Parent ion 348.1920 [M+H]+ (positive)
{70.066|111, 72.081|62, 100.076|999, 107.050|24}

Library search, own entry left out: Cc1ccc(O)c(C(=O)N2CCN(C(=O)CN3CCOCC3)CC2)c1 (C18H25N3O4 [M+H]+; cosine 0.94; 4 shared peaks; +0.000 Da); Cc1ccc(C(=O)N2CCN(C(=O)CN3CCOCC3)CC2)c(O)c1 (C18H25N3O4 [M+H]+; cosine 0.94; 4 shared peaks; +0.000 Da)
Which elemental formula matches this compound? C18H25N3O4
Give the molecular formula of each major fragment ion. 100.076 C5H10NO+; 72.081 C4H10N+; 70.066 C4H8N+
Which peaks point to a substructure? 100.076 = methylene-morpholinium
Predicted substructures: amide; phenol; tertiary amine; benzene ring; piperazine; morpholine
Translate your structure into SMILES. O=C(Cc1ccccc1O)N1CCN(C(=O)CN2CCOCC2)CC1
MS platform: Bruker timsTOF Pro 2
Energy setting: 60 eV
CCS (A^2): 170.7
